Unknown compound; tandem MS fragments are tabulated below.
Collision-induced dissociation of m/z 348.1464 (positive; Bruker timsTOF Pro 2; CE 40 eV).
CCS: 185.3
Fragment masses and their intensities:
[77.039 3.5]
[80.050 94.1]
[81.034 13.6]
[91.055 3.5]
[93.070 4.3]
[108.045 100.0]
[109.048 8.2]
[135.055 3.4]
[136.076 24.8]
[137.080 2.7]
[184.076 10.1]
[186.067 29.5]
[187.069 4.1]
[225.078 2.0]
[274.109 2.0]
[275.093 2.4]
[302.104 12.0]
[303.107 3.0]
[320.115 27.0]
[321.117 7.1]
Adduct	[M+H]+
Fragments	320.115 C17H14N5O2+, 108.045 C6H6NO+, 80.050 C5H6N+
Neutral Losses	C2H4 (ethylene) to 320.115
Formula	C19H17N5O2
Groups	benzene ring; pyridine; pyrazole; pyrimidine
Name	5-[(6-ethoxypyridin-2-yl)methyl]-1-phenyl-1H,4H,5H-pyrazolo[3,4-d]pyrimidin-4-one
Smiles	CCOc1cccc(Cn2cnc3c(cnn3-c3ccccc3)c2=O)n1
